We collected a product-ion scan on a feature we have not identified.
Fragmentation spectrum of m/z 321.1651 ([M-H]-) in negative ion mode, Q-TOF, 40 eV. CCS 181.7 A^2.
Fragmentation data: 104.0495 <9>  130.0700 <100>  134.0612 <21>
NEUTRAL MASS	322.1715
PRECURSOR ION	C17H25N2O2S-
FRAGMENTS	134.0612 C8H8NO-; 130.0700 C6H12NS-; 104.0495 C7H6N-
FORMULA	C17H26N2O2S
RDBE	6
GROUPS	alcohol, urea, thioether, benzene ring
SMILES	CC1(CNC(=O)NC(CCCO)c2ccccc2)CCCS1
